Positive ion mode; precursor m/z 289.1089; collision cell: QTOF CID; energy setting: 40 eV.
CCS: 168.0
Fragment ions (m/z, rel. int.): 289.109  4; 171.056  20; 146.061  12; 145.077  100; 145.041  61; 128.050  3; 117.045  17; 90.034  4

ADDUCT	[M+H]+
FORMULA	C17H12N4O
SMILES	c1n[nH]c2c(C(=O)Nc3ccc4ncccc4c3)cccc12
